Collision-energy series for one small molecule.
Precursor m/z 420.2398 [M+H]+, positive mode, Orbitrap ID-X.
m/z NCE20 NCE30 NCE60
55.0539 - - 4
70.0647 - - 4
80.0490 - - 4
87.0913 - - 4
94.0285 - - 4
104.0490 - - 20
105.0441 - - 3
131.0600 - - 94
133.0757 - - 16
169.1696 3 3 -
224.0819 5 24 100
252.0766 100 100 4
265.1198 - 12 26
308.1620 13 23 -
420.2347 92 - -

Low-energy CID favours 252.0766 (C14H10N3O2+), whereas high-energy CID favours 224.0819 (C13H10N3O+).
Fragments	252.0766 C14H10N3O2+; 224.0819 C13H10N3O+; 133.0757 C8H9N2+; 131.0600 C8H7N2+
Formula	C24H29N5O2
Name	1-(4-CYCLOHEXYLPIPERAZIN-1-YL)-2-[2-(5-PHENYL-1,3,4-OXADIAZOL-2-YL)-1H-PYRROL-1-YL]ETHAN-1-ONE
Smiles	O=C(Cn1cccc1-c1nnc(-c2ccccc2)o1)N1CCN(C2CCCCC2)CC1
